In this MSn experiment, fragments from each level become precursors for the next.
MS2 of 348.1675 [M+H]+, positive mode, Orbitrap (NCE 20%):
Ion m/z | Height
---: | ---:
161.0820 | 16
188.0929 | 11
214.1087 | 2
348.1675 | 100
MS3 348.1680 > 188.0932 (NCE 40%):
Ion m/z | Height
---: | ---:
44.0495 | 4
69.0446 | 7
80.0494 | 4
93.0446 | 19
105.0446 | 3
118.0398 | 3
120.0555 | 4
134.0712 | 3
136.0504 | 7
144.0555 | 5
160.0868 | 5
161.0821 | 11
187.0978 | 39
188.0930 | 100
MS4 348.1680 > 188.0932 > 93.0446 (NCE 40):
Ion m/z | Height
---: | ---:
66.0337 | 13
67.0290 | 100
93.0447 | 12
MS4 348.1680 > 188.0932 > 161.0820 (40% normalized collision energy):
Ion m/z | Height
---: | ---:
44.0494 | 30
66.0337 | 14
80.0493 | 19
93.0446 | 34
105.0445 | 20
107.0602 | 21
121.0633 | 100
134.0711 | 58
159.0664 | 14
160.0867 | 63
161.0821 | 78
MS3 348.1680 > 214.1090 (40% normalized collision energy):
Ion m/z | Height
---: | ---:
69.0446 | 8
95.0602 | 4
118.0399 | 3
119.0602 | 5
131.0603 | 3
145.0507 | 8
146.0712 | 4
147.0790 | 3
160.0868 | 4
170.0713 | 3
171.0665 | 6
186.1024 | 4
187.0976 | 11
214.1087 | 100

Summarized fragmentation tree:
C17H18N9+ -(C8H8N4)-> C9H10N5+ -(CHN)-> C8H9N4+
C17H18N9+ -(C6H6N4)-> C11H12N5+
Q: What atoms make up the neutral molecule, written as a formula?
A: C17H17N9
Q: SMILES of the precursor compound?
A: c1cnn(-c2cc(N3CCN(c4nccn5nccc45)CC3)ncn2)c1
